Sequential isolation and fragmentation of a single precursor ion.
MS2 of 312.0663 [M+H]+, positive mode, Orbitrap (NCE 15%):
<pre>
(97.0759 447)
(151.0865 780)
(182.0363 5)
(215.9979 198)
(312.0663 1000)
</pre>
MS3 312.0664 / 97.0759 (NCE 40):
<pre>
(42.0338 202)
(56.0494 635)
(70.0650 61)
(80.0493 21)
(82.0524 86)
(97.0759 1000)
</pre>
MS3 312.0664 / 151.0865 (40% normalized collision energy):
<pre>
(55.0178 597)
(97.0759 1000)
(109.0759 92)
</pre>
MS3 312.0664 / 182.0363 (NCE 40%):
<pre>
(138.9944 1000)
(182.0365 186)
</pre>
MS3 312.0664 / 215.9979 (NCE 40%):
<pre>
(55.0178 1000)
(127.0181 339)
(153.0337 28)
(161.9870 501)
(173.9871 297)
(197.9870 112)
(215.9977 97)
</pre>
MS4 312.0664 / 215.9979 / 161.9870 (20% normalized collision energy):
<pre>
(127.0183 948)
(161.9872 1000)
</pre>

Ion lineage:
C14H16Cl2N3O+, minus C9H7Cl2NO gives C5H9N2+
C14H16Cl2N3O+, minus C6H5Cl2N gives C8H11N2O+
C14H16Cl2N3O+, minus C5H7ClN2 gives C9H9ClNO+
C14H16Cl2N3O+, minus C5H8N2 gives C9H8Cl2NO+, minus C3H2O gives C6H6Cl2N+
Question: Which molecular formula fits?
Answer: C14H15Cl2N3O
Question: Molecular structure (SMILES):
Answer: Cc1cc(C)n(CCC(=O)Nc2cc(Cl)cc(Cl)c2)n1
